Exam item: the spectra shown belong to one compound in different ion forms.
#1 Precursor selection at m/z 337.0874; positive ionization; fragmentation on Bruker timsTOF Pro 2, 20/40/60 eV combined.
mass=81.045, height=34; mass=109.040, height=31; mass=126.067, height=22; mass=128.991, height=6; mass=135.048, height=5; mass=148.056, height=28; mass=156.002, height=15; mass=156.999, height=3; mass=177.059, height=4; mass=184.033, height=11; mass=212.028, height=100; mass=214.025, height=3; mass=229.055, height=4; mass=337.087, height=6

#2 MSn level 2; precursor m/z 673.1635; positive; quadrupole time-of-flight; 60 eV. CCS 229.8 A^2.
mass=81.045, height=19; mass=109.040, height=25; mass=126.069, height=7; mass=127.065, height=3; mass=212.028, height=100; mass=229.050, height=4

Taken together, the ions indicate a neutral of 336.0801 from 337.0874 as [M+H]+; 336.0781 from 673.1635 as [2M+H]+.
- Molecular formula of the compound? C15H14ClFN4O2
- Formula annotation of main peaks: from the [M+H]+ precursor, 212.028 C10H8ClFNO+, 156.002 C7H4ClFN+, 148.056 C9H7FN+, 126.067 C5H8N3O+, 109.040 C5H5N2O+
- Canonical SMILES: O=C(Cc1ccn[nH]1)NC1CC(=O)N(c2ccc(Cl)c(F)c2)C1
- Title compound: N-[1-(4-chloro-3-fluorophenyl)-5-oxopyrrolidin-3-yl]-2-(1H-pyrazol-5-yl)acetamide
